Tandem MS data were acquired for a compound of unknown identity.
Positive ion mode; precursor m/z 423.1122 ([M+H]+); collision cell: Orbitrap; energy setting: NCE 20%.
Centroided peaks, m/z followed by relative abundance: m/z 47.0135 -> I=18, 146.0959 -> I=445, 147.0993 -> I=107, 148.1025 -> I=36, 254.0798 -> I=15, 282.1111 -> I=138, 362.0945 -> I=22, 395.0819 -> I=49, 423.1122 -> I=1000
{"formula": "C21H18N4O4S", "smiles": "CCOC(=O)c1cnc2ccc(-c3cncc(NS(=O)(=O)c4ccccc4)c3)cn12"}
